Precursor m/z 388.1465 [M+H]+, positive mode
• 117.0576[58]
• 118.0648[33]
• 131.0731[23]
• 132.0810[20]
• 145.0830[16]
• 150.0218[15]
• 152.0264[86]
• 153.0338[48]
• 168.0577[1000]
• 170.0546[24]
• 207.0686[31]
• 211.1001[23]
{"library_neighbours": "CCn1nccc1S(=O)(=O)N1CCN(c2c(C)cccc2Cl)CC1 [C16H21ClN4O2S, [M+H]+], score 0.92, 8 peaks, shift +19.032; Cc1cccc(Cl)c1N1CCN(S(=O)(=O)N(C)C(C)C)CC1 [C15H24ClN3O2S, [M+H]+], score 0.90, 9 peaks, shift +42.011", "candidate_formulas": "C17H26ClN3O3S (+2.3 ppm), C13H25ClF2N5O2P (-2.6 ppm), C12H26N3O9P (-3.7 ppm); 111 CHNOPSFCl formulas within 10 ppm", "formula": "C17H26ClN3O3S", "precursor_ion": "C17H27ClN3O3S+", "groups": "aniline nitrogen, sulfonamide, benzene ring, piperazine, aryl chloride", "smiles": "Cc1cccc(Cl)c1N1CCN(S(=O)(=O)N(C)C2CCOCC2)CC1", "instrument": "Bruker timsTOF Pro 2", "collision_energy": "60 eV", "ccs": "188.3"}
